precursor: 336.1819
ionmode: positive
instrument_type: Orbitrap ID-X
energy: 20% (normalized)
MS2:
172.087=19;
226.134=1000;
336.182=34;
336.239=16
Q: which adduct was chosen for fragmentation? [M+H]+
What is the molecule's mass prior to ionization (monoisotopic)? 335.1746
Formulas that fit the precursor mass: C19H21N5O (0.0 ppm), C19H29NS2 (+1.4 ppm), C8H24ClF2N9O (-4.2 ppm), C17H26N3O2P (-4.9 ppm); 14 CHNOPSFCl formulas within 5 ppm
Which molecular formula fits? C19H21N5O
Exercise: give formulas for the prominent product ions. 226.134 C14H16N3+
Which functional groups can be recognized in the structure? benzene ring; piperidine; pyrimidine
Inferred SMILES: n1cc(N2CCCC(COc3ncc(C)cn3)C2)nc2ccccc12
